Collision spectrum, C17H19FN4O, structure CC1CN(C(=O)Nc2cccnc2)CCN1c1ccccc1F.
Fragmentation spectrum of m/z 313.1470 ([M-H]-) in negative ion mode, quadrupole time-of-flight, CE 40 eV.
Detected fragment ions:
110.041: 100 [C6H5FN-] | 136.057: 71 [C8H7FN-] | 116.051: 65 [C8H6N-] | 173.109: 29 [C11H13N2-] | 93.046: 27 [C5H5N2-] |
193.115: 26 [C11H14FN2-] | 119.026: 18 [C6H3N2O-] | 92.050: 11 [C6H6N-] | 171.093: 8 [C11H11N2-] | 131.061: 7 [C8H7N2-] |
95.030: 7 [C6H4F-] | 157.077: 6 [C10H9N2-] | 143.062: 5 [C9H7N2-] | 117.045: 4 | 150.071: 3 [C9H9FN-] |
164.088: 2 [C10H11FN-]
Ion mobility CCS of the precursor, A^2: 178.4
